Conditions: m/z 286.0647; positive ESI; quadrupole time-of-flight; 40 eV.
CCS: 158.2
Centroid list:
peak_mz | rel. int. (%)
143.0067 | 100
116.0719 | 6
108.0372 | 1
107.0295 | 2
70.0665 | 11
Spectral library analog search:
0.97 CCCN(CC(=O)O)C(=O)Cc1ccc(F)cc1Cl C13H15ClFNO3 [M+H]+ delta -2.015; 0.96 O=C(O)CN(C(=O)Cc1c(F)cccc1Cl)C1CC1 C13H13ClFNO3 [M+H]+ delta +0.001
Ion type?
[M+H]+
Formulas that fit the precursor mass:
C8H10F3N3O5 (+0.6 ppm), C10H14ClF2NO4 (-1.8 ppm), C13H13ClFNO3 (+2.2 ppm), C8H17Cl2N5S (-2.6 ppm), C13H16ClNO2S (-5.6 ppm); 42 CHNOPSFCl formulas within 10 ppm
Which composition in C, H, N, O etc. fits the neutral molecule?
C13H13ClFNO3
Which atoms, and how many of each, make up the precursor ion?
C13H14ClFNO3+
Deduced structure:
O=C(O)C1CCCN1C(=O)Cc1ccc(F)cc1Cl
